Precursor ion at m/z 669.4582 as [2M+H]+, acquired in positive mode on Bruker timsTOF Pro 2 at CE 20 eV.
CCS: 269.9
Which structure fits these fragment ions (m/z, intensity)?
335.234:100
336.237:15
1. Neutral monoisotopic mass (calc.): 334.2256
2. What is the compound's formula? C19H30N2O3
3. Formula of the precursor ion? C38H61N4O6+
